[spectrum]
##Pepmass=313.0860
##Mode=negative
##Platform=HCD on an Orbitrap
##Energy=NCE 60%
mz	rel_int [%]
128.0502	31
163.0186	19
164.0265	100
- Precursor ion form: [M-H]-
- Molecule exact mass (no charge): 314.0934
- Neutral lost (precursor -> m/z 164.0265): C7H7N3O
- Chemical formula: C16H15ClN4O
- What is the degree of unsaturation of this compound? 11
- SMILES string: Cc1cc(Cl)cc2cc(C(=O)N3Cc4cnn(C)c4C3)[nH]c12
